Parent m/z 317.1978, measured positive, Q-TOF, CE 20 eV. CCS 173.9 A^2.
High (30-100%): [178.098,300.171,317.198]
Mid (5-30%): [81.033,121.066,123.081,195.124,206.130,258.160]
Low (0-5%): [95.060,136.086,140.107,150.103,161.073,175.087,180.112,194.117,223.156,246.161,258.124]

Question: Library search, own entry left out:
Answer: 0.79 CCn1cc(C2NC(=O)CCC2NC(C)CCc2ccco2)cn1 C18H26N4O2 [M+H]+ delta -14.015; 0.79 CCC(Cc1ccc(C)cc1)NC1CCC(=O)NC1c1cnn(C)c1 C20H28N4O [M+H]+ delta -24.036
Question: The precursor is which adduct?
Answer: [M+H]+
Question: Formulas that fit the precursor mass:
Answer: C17H24N4O2 (+1.9 ppm), C16H29ClN2O2 (-3.9 ppm), C11H26F2N4O4 (-5.3 ppm), C16H28O6 (+6.1 ppm), C14H28N4O2S (-8.8 ppm); 18 CHNOPSFCl formulas within 10 ppm
Question: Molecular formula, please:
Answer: C17H24N4O2
Question: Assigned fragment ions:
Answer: 300.171 C17H22N3O2+; 258.160 C15H20N3O+; 206.130 C11H16N3O+; 178.098 C9H12N3O+; 123.081 C8H11O+
Question: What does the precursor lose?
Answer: H3N (ammonia) to 300.171
Question: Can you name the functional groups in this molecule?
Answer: lactam, secondary amine, furan, pyrazole
Question: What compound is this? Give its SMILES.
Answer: CC(CCc1ccco1)NC1CCC(=O)NC1c1cnn(C)c1
